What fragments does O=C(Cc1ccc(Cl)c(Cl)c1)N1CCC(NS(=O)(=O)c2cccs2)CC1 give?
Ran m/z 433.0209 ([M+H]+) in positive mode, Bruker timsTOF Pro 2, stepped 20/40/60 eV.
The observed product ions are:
433.022:100 84.082:80 158.977:65 270.045:55 247.058:15 146.957:6 349.018:3 227.998:3 123.000:2
